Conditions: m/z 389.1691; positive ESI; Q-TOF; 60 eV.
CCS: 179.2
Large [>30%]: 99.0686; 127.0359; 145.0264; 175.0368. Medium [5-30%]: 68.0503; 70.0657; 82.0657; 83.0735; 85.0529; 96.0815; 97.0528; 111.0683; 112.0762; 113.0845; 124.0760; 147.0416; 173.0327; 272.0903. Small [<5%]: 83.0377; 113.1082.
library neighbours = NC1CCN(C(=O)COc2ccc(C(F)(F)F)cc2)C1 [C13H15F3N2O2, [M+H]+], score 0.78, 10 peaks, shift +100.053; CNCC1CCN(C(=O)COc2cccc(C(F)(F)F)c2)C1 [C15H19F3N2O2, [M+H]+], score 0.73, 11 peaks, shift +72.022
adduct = [M+H]+
neutral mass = 388.1610
candidate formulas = C18H23F3N2O4 (+2.1 ppm), C11H20F4N8O3 (+6.1 ppm), C13H26F2N4O5S (+6.8 ppm); 108 CHNOPSFCl formulas within 10 ppm
formula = C18H23F3N2O4
smiles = CCOC(=O)CN1CCCN(C(=O)COc2cccc(C(F)(F)F)c2)CC1
